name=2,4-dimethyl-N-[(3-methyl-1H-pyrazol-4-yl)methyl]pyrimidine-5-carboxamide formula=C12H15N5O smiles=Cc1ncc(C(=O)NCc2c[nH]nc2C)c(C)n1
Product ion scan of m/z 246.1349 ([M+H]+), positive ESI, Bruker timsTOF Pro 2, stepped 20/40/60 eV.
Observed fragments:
**abundant** 95.061 [C5H7N2+] 135.056 [C7H7N2O+] 152.083 [C7H10N3O+] 164.083 [C8H10N3O+] 246.136 [C12H16N5O+]
**less abundant** 66.035 [C4H4N+] 80.050 [C5H6N+] 94.029 107.061 [C6H7N2+] 137.072 [C7H9N2O+]
**low abundance** 68.050 83.061 [C4H7N2+] 96.045 110.072 [C5H8N3+] 229.109 [C12H13N4O+]
Collision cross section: 163.5
